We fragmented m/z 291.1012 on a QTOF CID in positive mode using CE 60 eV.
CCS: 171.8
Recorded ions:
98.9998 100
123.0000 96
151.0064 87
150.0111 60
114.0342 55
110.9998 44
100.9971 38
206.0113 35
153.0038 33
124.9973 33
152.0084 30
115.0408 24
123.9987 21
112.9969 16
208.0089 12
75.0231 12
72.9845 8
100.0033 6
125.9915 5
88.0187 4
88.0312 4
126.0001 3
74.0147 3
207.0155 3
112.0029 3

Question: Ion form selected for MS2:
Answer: [M+H]+
Question: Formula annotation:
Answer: C14H15ClN4O
Question: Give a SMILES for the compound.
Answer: CC1(NC(=O)c2cnn(-c3ccc(Cl)cc3)n2)CCC1
Question: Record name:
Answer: 2-(4-chlorophenyl)-N-(1-methylcyclobutyl)-2H-1,2,3-triazole-4-carboxamide
